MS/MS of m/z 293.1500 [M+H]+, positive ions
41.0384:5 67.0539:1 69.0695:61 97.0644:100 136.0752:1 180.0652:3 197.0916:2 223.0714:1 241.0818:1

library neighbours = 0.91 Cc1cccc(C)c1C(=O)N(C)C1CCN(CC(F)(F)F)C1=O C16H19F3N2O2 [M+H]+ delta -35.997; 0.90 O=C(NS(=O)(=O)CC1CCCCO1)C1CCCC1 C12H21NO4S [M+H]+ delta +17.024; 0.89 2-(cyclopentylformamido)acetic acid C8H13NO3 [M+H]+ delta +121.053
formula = C15H20N2O4
groups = carboxylic acid; amide; piperidine
smiles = OC(=O)c1cc(C2CCN(C(=O)C3(CC)CC3)CC2)no1
instrument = Orbitrap ID-X
collision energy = NCE 30%
